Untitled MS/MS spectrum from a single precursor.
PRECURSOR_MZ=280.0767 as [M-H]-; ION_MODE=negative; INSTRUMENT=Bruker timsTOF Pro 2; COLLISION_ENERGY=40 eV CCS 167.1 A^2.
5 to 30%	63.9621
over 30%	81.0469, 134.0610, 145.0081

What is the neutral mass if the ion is [M-H]-? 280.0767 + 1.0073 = 281.0840 Da.
Formula: C12H15N3O3S, +2.0 ppm, RDBE 7 (one of 33 candidates at 10 ppm).
Reading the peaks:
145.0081 C4H5N2O2S-, loss of C8H9NO
134.0610 C8H8NO-, loss of C4H6N2O2S
81.0469 C4H5N2-, loss of C8H9NO3S
63.9621 O2S-, loss of C12H14N3O
Bond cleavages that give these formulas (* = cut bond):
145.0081 *S(=O)(=O)c1cn(C)cn1
134.0610 *Nc1ccc(C)c(O)c1C
81.0469 *c1cn(C)cn1
Pretty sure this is Cc1ccc(NS(=O)(=O)c2cn(C)cn2)c(C)c1O - formula checks out as C12H15N3O3S.
